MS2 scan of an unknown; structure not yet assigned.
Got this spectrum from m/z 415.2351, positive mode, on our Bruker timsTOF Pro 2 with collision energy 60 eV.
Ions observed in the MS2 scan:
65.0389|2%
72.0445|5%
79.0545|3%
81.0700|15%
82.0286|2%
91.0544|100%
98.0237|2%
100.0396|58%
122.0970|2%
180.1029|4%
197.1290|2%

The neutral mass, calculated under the [M+H]+ assumption, is 415.2351 - 1.0073 = 414.2278 Da.
Within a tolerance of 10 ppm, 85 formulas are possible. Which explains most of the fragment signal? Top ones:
C19H31FN4O5 -0.1 ppm, 100%
C15H30N10O2S +1.0 ppm, 100%
C20H35N2O5P -1.3 ppm, 100%
C21H35ClN2O4 -1.7 ppm, 100%
C22H30N4O4 +2.7 ppm, 100%
Tied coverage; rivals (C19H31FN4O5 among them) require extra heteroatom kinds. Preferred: C22H30N4O4, +2.7 ppm, RDBE 10.
Diagnostic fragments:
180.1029 C10H14NO2+, loss of C12H17N3O2
100.0396 C4H6NO2+, loss of C18H25N3O2
91.0544 C7H7+, loss of C15H24N4O4; benzyl/tropylium
81.0700 C6H9+, loss of C16H22N4O4
72.0445 C3H6NO+, loss of C19H25N3O3
Output: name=3-{[benzyl(methyl)carbamoyl]amino}-N-[4-(2,5-dioxopyrrolidin-1-yl)cyclohexyl]propanamide; formula=C22H30N4O4; smiles=CN(Cc1ccccc1)C(=O)NCCC(=O)NC1CCC(N2C(=O)CCC2=O)CC1
